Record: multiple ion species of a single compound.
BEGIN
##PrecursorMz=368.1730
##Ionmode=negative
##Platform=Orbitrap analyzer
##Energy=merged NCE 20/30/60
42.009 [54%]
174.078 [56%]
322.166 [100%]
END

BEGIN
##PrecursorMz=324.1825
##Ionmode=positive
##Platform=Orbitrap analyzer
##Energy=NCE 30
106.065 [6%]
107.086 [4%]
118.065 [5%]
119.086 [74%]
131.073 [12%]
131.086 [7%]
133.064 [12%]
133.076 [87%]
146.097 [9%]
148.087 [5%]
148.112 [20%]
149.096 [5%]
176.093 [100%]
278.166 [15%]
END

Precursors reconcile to 323.1748 from 368.1730 as [M+HCOO]-, 323.1752 from 324.1825 as [M+H]+.
What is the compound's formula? C18H21N5O. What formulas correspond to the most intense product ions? from the [M+HCOO]- precursor, 322.166 C18H20N5O-; 174.078 C8H8N5-. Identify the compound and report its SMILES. C(O)(CNc1nnnn1-c1ccc(C)cc1)c1cc(C)cc(C)c1.
